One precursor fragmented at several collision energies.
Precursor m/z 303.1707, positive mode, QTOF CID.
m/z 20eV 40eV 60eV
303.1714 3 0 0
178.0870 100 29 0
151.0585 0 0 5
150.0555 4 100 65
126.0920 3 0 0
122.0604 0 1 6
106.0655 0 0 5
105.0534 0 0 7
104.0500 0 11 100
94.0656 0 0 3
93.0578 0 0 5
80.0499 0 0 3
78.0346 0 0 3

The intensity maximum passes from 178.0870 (C10H12NO2+) at low energy to 104.0500 (C7H6N+) at high energy.
{"adduct": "[M+H]+", "fragments": "178.0870 C10H12NO2+, 150.0555 C8H8NO2+, 104.0500 C7H6N+", "formula": "C17H22N2O3", "smiles": "c1cnccc1CC(NC(=O)C1CC=CCC1)C(=O)OCC"}
